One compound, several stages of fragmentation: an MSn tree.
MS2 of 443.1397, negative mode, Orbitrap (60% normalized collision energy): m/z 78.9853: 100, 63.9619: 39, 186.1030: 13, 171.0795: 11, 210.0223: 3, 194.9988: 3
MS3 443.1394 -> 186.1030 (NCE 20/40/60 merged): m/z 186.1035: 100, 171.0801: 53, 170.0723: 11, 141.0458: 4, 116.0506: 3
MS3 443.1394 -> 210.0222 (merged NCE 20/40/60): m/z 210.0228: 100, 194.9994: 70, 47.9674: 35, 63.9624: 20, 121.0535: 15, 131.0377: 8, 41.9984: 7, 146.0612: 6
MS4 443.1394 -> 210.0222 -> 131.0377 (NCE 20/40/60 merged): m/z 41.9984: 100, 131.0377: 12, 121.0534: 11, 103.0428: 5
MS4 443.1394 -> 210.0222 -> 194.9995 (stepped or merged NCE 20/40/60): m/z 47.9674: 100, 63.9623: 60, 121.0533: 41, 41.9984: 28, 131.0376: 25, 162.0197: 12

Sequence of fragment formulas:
C21H23N4O5S- -(C10H11NO5S)-> C11H12N3-
C21H23N4O5S- -(C12H15N3O2)-> C9H8NO3S- -(CH3O2S)-> C8H5NO-
C21H23N4O5S- -(C12H15N3O2)-> C9H8NO3S- -(CH3)-> C8H5NO3S-
adduct	[M+HCOO]-
formula	C20H22N4O3S
smiles	Cc1nn(C)c(NC(=O)Nc2ccc(CS(C)(=O)=O)cc2)c1-c1ccccc1
name	3-(1,3-dimethyl-4-phenyl-1H-pyrazol-5-yl)-1-[4-(methanesulfonylmethyl)phenyl]urea
